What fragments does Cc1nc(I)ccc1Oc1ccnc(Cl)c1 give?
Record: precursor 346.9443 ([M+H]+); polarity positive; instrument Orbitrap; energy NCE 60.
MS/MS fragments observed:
strong (>30%): 91.0412 [C6H5N+] 101.0023 128.9972 [C5H4ClNO+] 130.0050 [C5H5ClNO+] 219.0319 [C11H8ClN2O+]
medium (5-30%): 185.0707 [C11H9N2O+] 205.0163 [C10H6ClN2O+] 220.0397 [C11H9ClN2O+]
